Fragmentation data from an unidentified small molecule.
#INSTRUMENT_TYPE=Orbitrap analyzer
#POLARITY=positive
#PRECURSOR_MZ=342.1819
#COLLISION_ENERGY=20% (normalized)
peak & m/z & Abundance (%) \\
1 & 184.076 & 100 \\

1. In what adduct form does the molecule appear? [M+H]+
2. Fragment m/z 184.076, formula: C12H10NO+
3. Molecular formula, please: C19H23N3O3
4. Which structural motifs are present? amide, methoxy, benzene ring, piperazine
5. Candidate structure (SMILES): COCC(=O)N1CCN(C(=O)c2c[nH]cc2Cc2ccccc2)CC1
